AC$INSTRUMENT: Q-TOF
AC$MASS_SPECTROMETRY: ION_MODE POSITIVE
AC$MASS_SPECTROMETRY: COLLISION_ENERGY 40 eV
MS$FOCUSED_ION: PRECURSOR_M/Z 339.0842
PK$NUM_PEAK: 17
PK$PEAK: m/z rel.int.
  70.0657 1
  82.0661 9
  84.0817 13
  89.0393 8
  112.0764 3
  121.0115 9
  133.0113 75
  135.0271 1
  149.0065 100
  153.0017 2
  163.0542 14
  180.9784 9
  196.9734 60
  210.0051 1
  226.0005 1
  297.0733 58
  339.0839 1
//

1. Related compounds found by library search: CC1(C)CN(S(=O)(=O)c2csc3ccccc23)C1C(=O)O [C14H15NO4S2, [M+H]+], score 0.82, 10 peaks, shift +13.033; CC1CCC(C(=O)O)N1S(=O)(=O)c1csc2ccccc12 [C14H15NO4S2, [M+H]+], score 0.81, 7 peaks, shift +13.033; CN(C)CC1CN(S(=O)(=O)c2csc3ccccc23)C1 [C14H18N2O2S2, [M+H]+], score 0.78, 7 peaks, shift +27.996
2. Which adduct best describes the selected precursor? [M+H]+
3. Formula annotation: C15H18N2O3S2
4. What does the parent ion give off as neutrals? C2H2O (ketene) to 297.0733
5. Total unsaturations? 8
6. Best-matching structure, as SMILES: CC(=O)N1CCC(CNS(=O)(=O)c2csc3ccccc23)C1
